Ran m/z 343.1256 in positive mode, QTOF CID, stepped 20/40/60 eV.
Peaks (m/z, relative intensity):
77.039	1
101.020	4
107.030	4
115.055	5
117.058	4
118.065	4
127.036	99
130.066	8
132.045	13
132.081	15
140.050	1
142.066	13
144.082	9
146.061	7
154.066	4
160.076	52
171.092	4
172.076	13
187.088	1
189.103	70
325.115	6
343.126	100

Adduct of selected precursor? [M+H]+. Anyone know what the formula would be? C19H16F2N2O2. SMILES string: O=C(Cc1cc(F)ccc1F)N1CCC2(C1)C(=O)Nc1ccccc12.
